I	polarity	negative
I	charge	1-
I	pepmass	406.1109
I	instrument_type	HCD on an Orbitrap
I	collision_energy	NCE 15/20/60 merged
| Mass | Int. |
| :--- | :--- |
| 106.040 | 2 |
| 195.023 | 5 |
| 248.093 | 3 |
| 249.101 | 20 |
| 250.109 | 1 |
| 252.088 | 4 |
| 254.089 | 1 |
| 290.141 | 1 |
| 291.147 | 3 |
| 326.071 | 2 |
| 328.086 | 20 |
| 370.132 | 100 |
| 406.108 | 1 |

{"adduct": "[M+Cl]-", "formula": "C18H21N5O2S", "rdbe": "11", "smiles": "Cc1ncc(-c2ccnc(Nc3ccc(S(C)(=O)=O)cc3)n2)n1C(C)C"}
